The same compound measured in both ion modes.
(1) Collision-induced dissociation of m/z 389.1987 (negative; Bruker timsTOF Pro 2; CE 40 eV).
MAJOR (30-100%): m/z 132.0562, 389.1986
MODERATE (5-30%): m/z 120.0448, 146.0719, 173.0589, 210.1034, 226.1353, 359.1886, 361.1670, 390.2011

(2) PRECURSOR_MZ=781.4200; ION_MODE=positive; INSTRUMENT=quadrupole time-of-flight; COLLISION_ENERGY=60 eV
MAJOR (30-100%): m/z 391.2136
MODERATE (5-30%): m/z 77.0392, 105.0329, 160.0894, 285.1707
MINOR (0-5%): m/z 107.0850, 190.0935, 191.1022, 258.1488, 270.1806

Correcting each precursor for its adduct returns 390.2060 from 389.1987 as [M-H]-; 390.2064 from 781.4200 as [2M+H]+.
{"formula": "C23H26N4O2", "fragments": "from the [M-H]- precursor, 359.1886 C22H23N4O-, 226.1353 C14H16N3-, 173.0589 C11H9O2-, 146.0719 C8H8N3-, 132.0562 C7H6N3-", "name": "rac-2-{[(2R,3S)-2-(1-benzoylpiperidin-4-yl)oxolan-3-yl]amino}-6-methylpyridine-3-carbonitrile", "smiles": "Cc1ccc(C#N)c(NC2CCOC2C2CCN(C(=O)c3ccccc3)CC2)n1"}
